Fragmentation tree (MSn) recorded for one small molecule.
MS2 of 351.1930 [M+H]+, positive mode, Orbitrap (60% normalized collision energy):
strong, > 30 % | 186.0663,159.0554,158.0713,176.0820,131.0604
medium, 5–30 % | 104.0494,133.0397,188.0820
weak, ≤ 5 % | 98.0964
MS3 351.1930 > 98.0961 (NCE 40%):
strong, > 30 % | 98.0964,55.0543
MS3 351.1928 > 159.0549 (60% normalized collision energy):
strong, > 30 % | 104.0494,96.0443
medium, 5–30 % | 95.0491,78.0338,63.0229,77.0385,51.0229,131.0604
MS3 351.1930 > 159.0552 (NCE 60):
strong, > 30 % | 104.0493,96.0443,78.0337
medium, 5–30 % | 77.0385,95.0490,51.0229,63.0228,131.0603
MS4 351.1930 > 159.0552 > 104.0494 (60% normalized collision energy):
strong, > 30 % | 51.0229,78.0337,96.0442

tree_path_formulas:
C19H23N6O+ -(C10H16N4)-> C9H7N2O+ -(C2HNO)-> C7H6N+
1. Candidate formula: C19H22N6O
2. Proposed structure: n1ccc(C2CCN(C(=O)c3cccnc3-c3cnn(C)c3)CC2)n1C
